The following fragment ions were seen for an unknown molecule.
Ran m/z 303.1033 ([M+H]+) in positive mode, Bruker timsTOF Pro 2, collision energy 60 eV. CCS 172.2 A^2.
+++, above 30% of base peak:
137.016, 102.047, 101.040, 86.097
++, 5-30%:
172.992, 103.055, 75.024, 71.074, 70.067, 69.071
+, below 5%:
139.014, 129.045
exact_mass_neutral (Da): 302.0953. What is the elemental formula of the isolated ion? C14H21Cl2N2O+. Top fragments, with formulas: 172.992 C8H7Cl2+; 137.016 C8H6Cl+; 102.047 C8H6+; 101.040 C8H5+; 86.097 C5H12N+. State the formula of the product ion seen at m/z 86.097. C5H12N+. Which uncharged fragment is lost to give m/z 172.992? C6H14N2O. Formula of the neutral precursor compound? C14H20Cl2N2O. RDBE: 5. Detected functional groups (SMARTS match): amide; primary amine; benzene ring; aryl chloride. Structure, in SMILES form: CC(NC(=O)C(N)C(C)(C)C)c1cccc(Cl)c1Cl.
